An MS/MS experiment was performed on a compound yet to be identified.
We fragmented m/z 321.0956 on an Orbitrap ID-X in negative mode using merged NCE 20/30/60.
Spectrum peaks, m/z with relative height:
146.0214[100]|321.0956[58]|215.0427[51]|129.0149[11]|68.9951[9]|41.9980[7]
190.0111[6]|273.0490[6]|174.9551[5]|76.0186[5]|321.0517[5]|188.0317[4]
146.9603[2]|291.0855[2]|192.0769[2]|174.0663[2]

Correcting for [M-H]-, the parent compound comes out at 321.0956 + 1.0073 = 322.1029 Da.
We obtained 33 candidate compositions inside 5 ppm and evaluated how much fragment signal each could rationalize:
C9H15FN6O6 -2.6 ppm, 86%
C15H13F3N4O -3.9 ppm, 94%
C10H19N4O6P -4.2 ppm, 89%
No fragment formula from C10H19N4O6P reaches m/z 68.9951, yet C15H13F3N4O explains it as CF3-.
Given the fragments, C15H13F3N4O is the most plausible formula (-3.9 ppm; RDBE 10).
The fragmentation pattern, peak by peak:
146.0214 C6H3F3N-, loss of C9H9N3O
76.0186 C5H2N-, loss of C10H10F3N3O
68.9951 CF3-, loss of C14H12N4O
41.9980 CNO-, loss of C14H12F3N3; cyanate
Substructure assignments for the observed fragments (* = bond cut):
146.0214 *c1ccc(C(F)(F)F)nc1
76.0186 *c1ccccn1
68.9951 *C(F)(F)F
Note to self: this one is c1ccnc(N2CC(NC(=O)c3ccc(C(F)(F)F)nc3)C2)c1, C15H13F3N4O.
Alternative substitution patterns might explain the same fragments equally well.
